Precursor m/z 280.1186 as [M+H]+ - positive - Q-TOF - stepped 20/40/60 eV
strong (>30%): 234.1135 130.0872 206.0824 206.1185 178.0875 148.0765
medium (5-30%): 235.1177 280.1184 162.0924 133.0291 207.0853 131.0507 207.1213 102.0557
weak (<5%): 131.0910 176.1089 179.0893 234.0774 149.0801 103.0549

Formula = C14H17NO5
Smiles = CCOCC(=O)N1CCOc2ccccc2C1C(=O)O
